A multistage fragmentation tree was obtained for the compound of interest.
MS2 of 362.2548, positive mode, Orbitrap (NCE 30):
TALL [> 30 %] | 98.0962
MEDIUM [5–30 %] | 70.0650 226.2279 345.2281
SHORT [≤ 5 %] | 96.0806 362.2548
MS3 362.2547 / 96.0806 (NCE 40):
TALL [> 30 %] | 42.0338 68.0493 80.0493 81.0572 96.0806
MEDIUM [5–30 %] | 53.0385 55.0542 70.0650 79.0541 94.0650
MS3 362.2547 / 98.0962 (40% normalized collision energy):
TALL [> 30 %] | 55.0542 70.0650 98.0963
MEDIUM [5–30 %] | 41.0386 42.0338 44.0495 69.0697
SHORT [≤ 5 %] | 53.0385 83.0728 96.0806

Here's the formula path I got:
C19H32N5O2+, minus C13H22N4O2 gives C6H10N+
C19H32N5O2+, minus C13H20N4O2 gives C6H12N+
ADDUCT: [M+H]+
FORMULA: C19H31N5O2
SMILES: CN1CCC(N2CCC(CCNC(=O)c3ccc(C(N)=O)[nH]3)CC2)CC1
